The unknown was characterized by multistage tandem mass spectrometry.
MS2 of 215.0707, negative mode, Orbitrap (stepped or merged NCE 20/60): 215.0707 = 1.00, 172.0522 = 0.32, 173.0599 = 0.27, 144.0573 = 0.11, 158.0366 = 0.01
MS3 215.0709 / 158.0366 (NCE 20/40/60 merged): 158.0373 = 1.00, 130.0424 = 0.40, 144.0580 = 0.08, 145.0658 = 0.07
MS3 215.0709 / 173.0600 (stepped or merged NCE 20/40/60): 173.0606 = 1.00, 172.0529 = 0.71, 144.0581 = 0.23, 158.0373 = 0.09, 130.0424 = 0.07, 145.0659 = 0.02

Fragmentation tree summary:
C13H11O3-, minus C3H5O gives C10H6O2-
C13H11O3-, minus C2H2O gives C11H9O2-
- Adduct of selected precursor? [M-H]-
- Composition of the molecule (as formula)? C13H12O3
- Chemical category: Naphthalenes
- Biosynthetic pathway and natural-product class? Polyketides > Naphthalenes > Naphthalenes and derivatives
- Best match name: Nepodin
- Structure, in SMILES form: CC(=O)c1c(C)cc2cccc(O)c2c1O
- Name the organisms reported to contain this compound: Rumex japonicus, Stypandra glauca, Rumex nepalensis, Dianella revoluta, among others
